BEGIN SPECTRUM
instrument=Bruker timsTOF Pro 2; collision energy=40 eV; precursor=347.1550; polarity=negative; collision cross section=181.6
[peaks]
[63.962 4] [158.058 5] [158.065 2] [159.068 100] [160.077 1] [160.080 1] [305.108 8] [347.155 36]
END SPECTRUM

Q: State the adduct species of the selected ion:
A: [M-H]-
Q: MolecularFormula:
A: C17H24N4O2S
Q: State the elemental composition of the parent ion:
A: C17H23N4O2S-
Q: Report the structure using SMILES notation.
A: CC(C)n1cnnc1-c1ccccc1NS(=O)(=O)CC1CCCC1
